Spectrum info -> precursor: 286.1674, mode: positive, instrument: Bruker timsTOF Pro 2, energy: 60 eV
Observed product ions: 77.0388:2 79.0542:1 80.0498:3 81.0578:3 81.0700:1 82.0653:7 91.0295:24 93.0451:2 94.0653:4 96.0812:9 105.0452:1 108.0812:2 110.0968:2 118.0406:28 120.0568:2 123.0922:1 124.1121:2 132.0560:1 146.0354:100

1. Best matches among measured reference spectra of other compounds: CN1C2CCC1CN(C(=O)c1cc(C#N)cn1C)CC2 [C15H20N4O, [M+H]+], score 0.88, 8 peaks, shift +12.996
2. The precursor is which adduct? [M+H]+
3. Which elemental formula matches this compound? C15H19N5O
4. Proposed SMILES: CN1CC2CCCN(C(=O)c3cc4ncccn4n3)C2C1
